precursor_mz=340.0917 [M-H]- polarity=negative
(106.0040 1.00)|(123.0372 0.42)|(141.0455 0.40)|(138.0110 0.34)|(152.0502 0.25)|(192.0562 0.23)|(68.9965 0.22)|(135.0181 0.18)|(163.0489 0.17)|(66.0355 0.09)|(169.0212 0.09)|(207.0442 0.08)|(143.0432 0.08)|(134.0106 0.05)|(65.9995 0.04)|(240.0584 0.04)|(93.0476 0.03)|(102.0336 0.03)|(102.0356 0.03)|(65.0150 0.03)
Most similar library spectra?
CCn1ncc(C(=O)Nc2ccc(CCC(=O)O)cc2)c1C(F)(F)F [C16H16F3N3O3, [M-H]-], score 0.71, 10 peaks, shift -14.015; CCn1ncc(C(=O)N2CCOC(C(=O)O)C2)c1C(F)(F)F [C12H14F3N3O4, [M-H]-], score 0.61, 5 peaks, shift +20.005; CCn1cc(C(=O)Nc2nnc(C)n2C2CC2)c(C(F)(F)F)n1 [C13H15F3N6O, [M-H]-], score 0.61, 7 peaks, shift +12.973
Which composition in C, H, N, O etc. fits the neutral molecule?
C15H14F3N3O3
What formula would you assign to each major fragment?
163.0489 C6H6F3N2-, 135.0181 C4H2F3N2-, 134.0106 C4HF3N2-, 102.0336 C7H4N-, 68.9965 CF3-
Tentative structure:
CCn1ncc(C(=O)NCc2cccc(C(=O)O)c2)c1C(F)(F)F
Which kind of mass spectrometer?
Bruker timsTOF Pro 2
Energy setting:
60 eV
Collision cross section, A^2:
174.2
